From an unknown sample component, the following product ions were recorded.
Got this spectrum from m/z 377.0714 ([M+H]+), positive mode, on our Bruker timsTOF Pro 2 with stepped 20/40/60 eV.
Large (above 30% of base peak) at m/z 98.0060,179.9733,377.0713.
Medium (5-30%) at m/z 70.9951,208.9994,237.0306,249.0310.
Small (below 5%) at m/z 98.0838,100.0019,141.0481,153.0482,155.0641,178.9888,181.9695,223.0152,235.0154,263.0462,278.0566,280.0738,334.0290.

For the [M+H]+ case the neutral comes to 377.0714 - 1.0073 = 376.0641 Da.
175 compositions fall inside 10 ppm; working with C14H15F3N4OS2 (+0.5 ppm; RDBE 8).
What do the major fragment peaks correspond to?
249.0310 C9H8F3N2OS+, loss of C5H8N2S
237.0306 C8H8F3N2OS+, loss of C6H8N2S
223.0152 C7H6F3N2OS+, loss of C7H10N2S
208.9994 C6H4F3N2OS+, loss of C8H12N2S
179.9733 C5HF3NOS+, loss of C9H15N3S
155.0641 C7H11N2S+, loss of C7H5F3N2OS
98.0060 C4H4NS+, loss of C10H12F3N3OS
Possible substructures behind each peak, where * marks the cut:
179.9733 *C(=O)c1csc(C(F)(F)F)n1
98.0060 *Cc1cscn1
Candidate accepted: O=C(c1csc(C(F)(F)F)n1)N1CCCN(Cc2cscn2)CC1, C14H15F3N4OS2.
